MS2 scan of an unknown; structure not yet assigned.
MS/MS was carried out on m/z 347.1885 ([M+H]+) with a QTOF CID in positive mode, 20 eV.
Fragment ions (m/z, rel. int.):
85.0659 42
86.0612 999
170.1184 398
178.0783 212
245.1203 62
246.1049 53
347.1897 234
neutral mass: 346.1805
precursor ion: C18H24FN4O2+
fragments: 246.1049 C13H13FN3O+; 245.1203 C13H14FN4+; 178.0783 C9H9FN3+; 170.1184 C9H16NO2+; 86.0612 C4H8NO+
formula: C18H23FN4O2
rdbe: 9
groups: amide, benzene ring, pyrazole, aryl fluoride
name: 4-(2,2-dimethylpropanamido)-N-[5-fluoro-2-(1H-pyrazol-1-yl)phenyl]butanamide
smiles: CC(C)(C)C(=O)NCCCC(=O)Nc1cc(F)ccc1-n1cccn1
